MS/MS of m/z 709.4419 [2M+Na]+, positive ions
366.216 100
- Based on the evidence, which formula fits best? C20H29N3O2
- Anyone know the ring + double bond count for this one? 8
- Instrument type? Bruker timsTOF Pro 2
- Collision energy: 20/40/60 eV combined
- Collision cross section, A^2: 282.5
